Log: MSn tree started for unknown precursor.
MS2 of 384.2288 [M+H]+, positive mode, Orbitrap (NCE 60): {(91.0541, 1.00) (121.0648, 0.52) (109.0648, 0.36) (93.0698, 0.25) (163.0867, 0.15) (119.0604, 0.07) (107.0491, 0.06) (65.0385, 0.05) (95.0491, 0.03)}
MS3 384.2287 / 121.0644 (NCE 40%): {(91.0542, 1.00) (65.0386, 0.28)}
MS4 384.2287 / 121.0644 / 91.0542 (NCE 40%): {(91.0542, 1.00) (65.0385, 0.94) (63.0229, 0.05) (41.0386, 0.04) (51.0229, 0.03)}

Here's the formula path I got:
C22H30N3O3+, minus C14H21N3O2 gives C8H9O+, minus CH2O gives C7H7+
FORMULA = C22H29N3O3
SMILES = COc1ccccc1CN(CC1CCCO1)C(=O)c1c2c(nn1C)CCCC2
